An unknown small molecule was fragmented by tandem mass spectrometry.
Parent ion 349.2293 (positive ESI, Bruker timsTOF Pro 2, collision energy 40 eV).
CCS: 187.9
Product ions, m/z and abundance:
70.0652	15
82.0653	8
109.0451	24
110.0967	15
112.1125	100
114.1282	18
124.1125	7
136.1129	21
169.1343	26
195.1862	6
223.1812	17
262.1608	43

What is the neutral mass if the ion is [M+H]+? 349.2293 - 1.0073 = 348.2220 Da.
The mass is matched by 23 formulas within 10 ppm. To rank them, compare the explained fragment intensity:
C20H29FN2O2 +2.1 ppm, 100%
C13H26F2N8O +6.5 ppm, 100%
C15H32N4O3S +7.2 ppm, 92%
C17H30F2N2O3 -1.2 ppm, 77%
C23H28N2O +5.3 ppm, 77%
Same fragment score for C20H29FN2O2 and C13H26F2N8O; reported formula C20H29FN2O2 (error +2.1 ppm, RDBE 7).
Going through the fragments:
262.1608 C16H21FNO+, loss of C4H9NO
169.1343 C9H17N2O+, loss of C11H13FO
114.1282 C7H16N+, loss of C13H14FNO2
112.1125 C7H14N+, loss of C13H16FNO2
109.0451 C7H6F+, loss of C13H24N2O2; fluorobenzyl
Suggested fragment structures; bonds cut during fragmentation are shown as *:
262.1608 *CCCC(*)N1CCC(OCc2ccccc2F)CC1
109.0451 *Cc1ccccc1F
Solution: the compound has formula C20H29FN2O2 and SMILES CC(C)N1CCCC(N2CCC(OCc3ccccc3F)CC2)C1=O.
Closely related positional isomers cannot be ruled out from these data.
